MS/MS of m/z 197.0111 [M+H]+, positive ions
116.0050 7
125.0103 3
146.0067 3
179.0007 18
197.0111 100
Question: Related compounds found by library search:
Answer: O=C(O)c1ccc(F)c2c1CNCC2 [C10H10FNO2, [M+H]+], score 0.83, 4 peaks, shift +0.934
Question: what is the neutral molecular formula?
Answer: C8H5ClN2O2
Question: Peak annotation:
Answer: 179.0007 C8H4ClN2O+
Question: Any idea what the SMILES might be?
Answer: O=C(O)c1ncn2cc(Cl)ccc12
Question: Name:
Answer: 6-Chloroimidazo[1,5-a]pyridine-1-carboxylic acid
Question: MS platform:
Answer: Orbitrap ID-X
Question: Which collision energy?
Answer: 20% (normalized)
